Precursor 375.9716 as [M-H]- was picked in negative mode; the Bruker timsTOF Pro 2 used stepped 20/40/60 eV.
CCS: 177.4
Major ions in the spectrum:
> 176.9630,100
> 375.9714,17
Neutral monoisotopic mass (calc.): 376.9782
Assigned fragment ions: 176.9630 C5H3Cl2N2O-
Formula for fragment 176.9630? C5H3Cl2N2O-
Proposed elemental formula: C13H7Cl2F2N3O4
Deduced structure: FC1(F)Oc2ccc(NC(=O)Cn3ncc(Cl)c(Cl)c3=O)cc2O1
